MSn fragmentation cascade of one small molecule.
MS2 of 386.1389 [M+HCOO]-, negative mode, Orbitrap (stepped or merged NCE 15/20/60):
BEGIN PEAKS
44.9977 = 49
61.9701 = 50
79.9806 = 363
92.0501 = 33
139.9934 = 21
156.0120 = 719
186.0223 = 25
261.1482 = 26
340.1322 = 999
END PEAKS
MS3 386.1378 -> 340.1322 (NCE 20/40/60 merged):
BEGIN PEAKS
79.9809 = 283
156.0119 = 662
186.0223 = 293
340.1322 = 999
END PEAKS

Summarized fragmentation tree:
C16H24N3O6S- -(CH2O2)-> C15H22N3O4S-
Formula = C15H23N3O4S
Class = Benzenoids > Benzene and substituted derivatives > Benzenesulfonamides
Smiles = CCN1CCCC1CNC(=O)c1cc(S(N)(=O)=O)ccc1OC
Name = Levosulpiride
